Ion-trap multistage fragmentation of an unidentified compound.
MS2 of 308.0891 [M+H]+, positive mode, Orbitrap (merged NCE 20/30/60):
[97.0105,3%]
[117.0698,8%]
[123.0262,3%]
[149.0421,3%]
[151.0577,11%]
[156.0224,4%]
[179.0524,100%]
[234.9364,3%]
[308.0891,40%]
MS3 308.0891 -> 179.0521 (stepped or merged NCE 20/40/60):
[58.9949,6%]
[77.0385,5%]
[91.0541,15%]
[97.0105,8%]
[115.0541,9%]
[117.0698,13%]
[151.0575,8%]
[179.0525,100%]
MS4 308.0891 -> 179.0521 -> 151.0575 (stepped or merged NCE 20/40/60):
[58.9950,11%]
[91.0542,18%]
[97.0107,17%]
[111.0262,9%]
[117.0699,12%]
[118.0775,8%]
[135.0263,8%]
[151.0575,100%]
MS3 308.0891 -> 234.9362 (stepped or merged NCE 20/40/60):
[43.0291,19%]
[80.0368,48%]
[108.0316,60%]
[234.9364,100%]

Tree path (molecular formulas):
C14H18N3OS2+ -(C4H7N3S)-> C10H11OS+ -(CO)-> C9H11S+
FORMULA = C14H17N3OS2
SMILES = CCc1nnc(NC(=O)c2csc3c2CCC(C)C3)s1
